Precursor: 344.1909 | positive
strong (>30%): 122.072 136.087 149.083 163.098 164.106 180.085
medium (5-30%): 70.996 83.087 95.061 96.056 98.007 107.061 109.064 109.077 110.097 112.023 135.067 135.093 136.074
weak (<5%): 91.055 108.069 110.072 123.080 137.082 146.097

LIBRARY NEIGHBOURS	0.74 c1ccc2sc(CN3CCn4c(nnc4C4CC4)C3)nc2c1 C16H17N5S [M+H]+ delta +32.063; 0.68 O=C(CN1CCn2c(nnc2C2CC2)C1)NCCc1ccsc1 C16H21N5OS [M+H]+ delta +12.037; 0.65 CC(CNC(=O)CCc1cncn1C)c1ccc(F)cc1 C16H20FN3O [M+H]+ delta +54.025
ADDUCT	[M+H]+
CANDIDATE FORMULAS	C19H31Cl2N (+0.8 ppm), C18H25N5S (+1.6 ppm), C14H25N5O5 (-5.7 ppm), C11H30N5O3PS (+8.5 ppm); 34 CHNOPSFCl formulas within 10 ppm
FORMULA	C18H25N5S
SMILES	c1sc(C2CCCCC2)nc1CN1CCn2c(nnc2C2CC2)C1
INSTRUMENT	Bruker timsTOF Pro 2
COLLISION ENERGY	60 eV
CCS	180.7
